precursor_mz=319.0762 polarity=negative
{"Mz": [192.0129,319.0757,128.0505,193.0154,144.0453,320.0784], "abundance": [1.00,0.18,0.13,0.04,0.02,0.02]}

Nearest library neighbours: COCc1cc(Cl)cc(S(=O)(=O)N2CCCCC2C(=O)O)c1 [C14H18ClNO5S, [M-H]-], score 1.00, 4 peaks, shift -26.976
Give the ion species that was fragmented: [M-H]-
How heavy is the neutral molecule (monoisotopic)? 320.0831
Which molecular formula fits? C15H16N2O4S
Calculated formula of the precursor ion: C15H15N2O4S-
Which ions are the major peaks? 192.0129 C9H6NO2S-; 128.0505 C9H6N-
Determine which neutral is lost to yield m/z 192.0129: C6H9NO2
Annotation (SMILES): CC1CCC(C(=O)O)N1S(=O)(=O)c1cccc2cnccc12
Identified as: rac-(2R,5R)-1-(isoquinoline-5-sulfonyl)-5-methylpyrrolidine-2-carboxylic acid
Instrument: Bruker timsTOF Pro 2
CE: 20 eV
CCS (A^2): 171.1
